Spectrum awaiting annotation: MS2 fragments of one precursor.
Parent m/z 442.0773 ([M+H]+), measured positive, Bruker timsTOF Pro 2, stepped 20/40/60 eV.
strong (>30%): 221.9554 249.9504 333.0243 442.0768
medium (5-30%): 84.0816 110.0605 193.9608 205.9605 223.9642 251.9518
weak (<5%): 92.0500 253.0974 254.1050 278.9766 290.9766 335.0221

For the [M+H]+ case the neutral comes to 442.0773 - 1.0073 = 441.0700 Da.
Allowing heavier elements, C21H20BrN3O3 fits at +2.8 ppm (RDBE 13).
Going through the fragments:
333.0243 C15H14BrN2O2+, loss of C6H7NO
249.9504 C10H5BrNO2+, loss of C11H16N2O
221.9554 C9H5BrNO+, loss of C12H16N2O2
205.9605 C9H5BrN+, loss of C12H16N2O3
193.9608 C8H5BrN+, loss of C13H16N2O3
110.0605 C6H8NO+, loss of C15H13BrN2O2
84.0816 C5H10N+, loss of C16H11BrN2O3; tetrahydropyridinium (piperidine type)
Here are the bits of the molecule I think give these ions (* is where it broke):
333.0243 *C1CCN(C(=O)c2c(O)cnc3c(Br)cccc23)CC1
249.9504 *C(=O)c1c(O)cnc2c(Br)cccc12
221.9554 *c1c(O)cnc2c(Br)cccc12
205.9605 *c1cnc2c(Br)cccc2c1*
Note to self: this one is Cc1ccc(OC2CCN(C(=O)c3c(O)cnc4c(Br)cccc34)CC2)nc1, C21H20BrN3O3.
